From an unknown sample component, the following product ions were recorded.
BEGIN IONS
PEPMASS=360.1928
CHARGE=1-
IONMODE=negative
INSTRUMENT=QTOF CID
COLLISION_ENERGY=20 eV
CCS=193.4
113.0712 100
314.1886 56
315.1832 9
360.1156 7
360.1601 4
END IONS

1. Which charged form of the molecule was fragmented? [M+HCOO]-
2. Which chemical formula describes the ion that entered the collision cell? C19H26N3O4-
3. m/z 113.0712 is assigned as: C5H9N2O-
4. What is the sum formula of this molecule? C18H25N3O2
5. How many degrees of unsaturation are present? 8
6. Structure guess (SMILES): O=C(N)C1CCN(C(=O)NC(C)c2ccc3c(c2)CCCC3)C1
7. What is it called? N1-[1-(5,6,7,8-tetrahydronaphthalen-2-yl)ethyl]pyrrolidine-1,3-dicarboxamide
